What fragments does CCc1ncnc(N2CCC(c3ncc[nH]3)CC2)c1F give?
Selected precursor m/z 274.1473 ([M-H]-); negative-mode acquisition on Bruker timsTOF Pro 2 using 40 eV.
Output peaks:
254.144 (3), 141.057 (3), 140.063 (100, C6H7FN3-), 125.039 (11), 121.077 (46, C7H9N2-), 120.055 (2), 106.064 (4), 106.054 (16), 93.045 (2, C5H5N2-), 65.017 (2)
Collision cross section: 181.1
